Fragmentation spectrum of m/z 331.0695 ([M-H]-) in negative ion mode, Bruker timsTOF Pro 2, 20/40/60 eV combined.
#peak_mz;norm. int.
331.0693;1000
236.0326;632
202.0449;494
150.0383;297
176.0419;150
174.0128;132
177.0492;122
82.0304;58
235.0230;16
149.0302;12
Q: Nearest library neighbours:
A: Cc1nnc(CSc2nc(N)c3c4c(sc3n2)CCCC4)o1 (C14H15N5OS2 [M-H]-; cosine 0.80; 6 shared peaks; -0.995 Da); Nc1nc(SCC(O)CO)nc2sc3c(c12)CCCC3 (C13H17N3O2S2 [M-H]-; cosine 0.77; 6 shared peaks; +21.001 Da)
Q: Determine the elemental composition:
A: C15H16N4OS2
Q: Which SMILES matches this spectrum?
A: Cc1cc(CSc2nc(N)c3c4c(sc3n2)CCCC4)no1
